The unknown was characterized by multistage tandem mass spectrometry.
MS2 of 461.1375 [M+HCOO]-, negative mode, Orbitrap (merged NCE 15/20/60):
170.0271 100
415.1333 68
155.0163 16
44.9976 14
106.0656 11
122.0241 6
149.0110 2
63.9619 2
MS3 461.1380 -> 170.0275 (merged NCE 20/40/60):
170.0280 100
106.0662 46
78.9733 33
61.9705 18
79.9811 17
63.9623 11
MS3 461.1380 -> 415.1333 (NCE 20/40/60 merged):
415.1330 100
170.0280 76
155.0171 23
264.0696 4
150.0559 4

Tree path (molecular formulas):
C22H25N2O7S- -(C15H17NO5)-> C7H8NO2S-
C22H25N2O7S- -(CH2O2)-> C21H23N2O5S-
Q: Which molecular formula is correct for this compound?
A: C21H24N2O5S
Q: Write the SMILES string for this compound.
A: Cc1ccc(S(=O)(=O)N2CCC(C(=O)Nc3ccc4c(c3)OCCO4)CC2)cc1
